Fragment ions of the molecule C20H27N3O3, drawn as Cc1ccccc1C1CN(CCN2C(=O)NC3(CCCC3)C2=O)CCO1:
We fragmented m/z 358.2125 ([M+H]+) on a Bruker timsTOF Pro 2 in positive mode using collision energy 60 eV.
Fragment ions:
strong (>30%): 153.103 [C8H13N2O+]
medium (5-30%): 138.092 [C8H12NO+] 146.097 [C10H12N+] 131.074 [C9H9N+] 144.081 [C10H10N+] 117.070 [C9H9+]
weak (<5%): 67.055 [C5H7+] 95.050 [C6H7O+] 130.067 [C9H8N+] 82.066 [C5H8N+] 110.060 [C6H8NO+] 84.081 [C5H10N+] 110.097 [C7H12N+] 181.097 [C9H13N2O2+] 87.056 [C3H7N2O+]
